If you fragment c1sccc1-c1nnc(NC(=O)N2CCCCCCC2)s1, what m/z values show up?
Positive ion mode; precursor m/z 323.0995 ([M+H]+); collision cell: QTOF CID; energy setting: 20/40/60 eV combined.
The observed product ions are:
95.0863 2 C7H11+
108.9984 3
110.0064 8
112.1124 6 C7H14N+
114.1282 10 C7H16N+
140.1077 37 C8H14NO+
209.9798 72 C7H4N3OS2+
323.1000 100 C14H19N4OS2+
